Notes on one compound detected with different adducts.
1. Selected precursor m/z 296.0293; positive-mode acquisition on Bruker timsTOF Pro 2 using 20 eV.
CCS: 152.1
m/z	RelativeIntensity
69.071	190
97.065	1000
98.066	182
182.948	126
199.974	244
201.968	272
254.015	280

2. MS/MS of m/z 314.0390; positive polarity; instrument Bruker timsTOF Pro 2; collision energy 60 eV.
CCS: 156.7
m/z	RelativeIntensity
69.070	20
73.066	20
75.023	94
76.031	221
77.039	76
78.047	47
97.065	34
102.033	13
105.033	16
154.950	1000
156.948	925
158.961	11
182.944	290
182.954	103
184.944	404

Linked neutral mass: 313.0326 from 296.0293 as [M+H-H2O]+; 313.0317 from 314.0390 as [M+H]+
{"formula": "C13H16BrNO3", "fragments": "from the [M+H]+ precursor, 182.944 C7H4BrO+, 154.950 C6H4Br+, 77.039 C6H5+, 76.031 C6H4+, 75.023 C6H3+", "smiles": "CCC(C)(CC(=O)O)NC(=O)c1ccccc1Br", "name": "3-[(2-bromophenyl)formamido]-3-methylpentanoic acid"}
